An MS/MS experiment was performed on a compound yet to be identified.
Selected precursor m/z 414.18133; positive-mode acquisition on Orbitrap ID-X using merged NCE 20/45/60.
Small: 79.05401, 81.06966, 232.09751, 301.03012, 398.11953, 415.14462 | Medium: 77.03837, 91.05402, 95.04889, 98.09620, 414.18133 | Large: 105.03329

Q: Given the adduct [M+H]+, what is the neutral mass? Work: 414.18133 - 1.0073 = 413.1741 Da.
Note: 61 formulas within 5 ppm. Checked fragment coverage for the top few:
C25H23N3O3 +0.3 ppm, 93%
C15H21F2N9O3 +1.2 ppm, 93%
C18H23N9OS -1.4 ppm, 93%
Rather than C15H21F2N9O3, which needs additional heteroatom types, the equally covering C25H23N3O3 is selected (+0.3 ppm, RDBE 16).
Can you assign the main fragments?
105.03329 C7H5O+, loss of C18H19N3O2; benzoyl
91.05402 C7H7+, loss of C18H17N3O3; benzyl/tropylium
77.03837 C6H5+, loss of C19H19N3O3; phenyl
Classification: Organoheterocyclic compounds / Benzimidazoles
The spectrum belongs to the C25H23N3O3 compound COC(=O)c1ccc2c(c1)nc(NC(=O)c1ccccc1)n2CCCc1ccccc1.
